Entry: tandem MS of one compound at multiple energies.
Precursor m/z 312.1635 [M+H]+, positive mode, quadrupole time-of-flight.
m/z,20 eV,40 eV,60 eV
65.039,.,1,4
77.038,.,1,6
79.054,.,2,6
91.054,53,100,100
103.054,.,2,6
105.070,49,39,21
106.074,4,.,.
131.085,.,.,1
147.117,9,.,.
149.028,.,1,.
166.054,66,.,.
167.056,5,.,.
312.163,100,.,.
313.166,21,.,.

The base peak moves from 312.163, C16H26NO3S+, at the lowest energy to 91.054, C7H7+, at the highest.
Fragments: 166.054 C5H12NO3S+; 91.054 C7H7+
Formula: C16H25NO3S
Smiles: CCCS(=O)(=O)CC(=O)NCC(C)(C)Cc1ccccc1
Name: N-(2,2-dimethyl-3-phenylpropyl)-2-(propane-1-sulfonyl)acetamide
